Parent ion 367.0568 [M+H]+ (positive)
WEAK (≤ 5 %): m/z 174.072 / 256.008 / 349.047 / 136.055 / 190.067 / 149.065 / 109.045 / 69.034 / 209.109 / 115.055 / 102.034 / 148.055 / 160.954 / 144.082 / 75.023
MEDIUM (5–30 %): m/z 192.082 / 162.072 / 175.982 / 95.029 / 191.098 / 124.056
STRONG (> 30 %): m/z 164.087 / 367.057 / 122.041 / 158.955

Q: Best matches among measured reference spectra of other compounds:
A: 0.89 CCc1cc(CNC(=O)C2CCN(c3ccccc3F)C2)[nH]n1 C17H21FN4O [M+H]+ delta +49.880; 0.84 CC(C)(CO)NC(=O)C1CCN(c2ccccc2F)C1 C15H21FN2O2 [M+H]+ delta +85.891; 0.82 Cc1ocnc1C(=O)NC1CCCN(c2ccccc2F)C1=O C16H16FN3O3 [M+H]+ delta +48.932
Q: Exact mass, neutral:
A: 366.0492
Q: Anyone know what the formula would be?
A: C15H16BrFN4O
Q: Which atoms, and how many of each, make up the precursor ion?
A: C15H17BrFN4O+
Q: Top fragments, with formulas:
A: 192.082 C11H11FNO+; 164.087 C10H11FN+; 162.072 C10H9FN+; 158.955 C4H4BrN2+; 122.041 C7H5FN+
Q: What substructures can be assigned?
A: amide; aniline nitrogen; benzene ring; pyrrolidine; pyrazole; aryl fluoride; aryl bromide
Q: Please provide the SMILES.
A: c1ccc(N2CCC(C(=O)NCc3[nH]ncc3Br)C2)c(F)c1
Q: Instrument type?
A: Bruker timsTOF Pro 2
Q: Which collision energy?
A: 20/40/60 eV combined
Q: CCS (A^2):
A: 179.2
